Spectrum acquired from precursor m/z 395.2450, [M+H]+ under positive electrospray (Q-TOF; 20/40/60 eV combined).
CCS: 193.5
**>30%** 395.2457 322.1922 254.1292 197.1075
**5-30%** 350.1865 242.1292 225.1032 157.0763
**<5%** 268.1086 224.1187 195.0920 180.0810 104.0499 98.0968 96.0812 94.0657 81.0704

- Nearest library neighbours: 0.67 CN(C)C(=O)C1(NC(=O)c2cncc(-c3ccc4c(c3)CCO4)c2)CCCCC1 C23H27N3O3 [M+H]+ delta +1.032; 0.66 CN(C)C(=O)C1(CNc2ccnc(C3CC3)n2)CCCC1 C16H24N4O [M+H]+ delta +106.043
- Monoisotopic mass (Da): 394.2369
- Provide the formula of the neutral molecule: C23H30N4O2
- The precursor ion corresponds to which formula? C23H31N4O2+
- Propose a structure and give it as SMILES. CN(C)C(=O)C1(CNC(=O)C2CCn3c(cnc3-c3ccccc3)C2)CCCC1
